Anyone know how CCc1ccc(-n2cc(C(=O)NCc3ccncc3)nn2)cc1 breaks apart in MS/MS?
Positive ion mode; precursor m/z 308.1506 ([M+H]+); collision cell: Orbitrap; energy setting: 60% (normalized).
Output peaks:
[
93.0570  100 C6H7N+
107.0600  63 C6H7N2+
172.0757  39
80.0491  34 C5H6N+
135.0550  28 C7H7N2O+
144.0806  12
94.0648  7 C6H8N+
118.0648  7
79.0539  7 C6H7+
131.0601  6
106.0648  5
159.0678  5
]
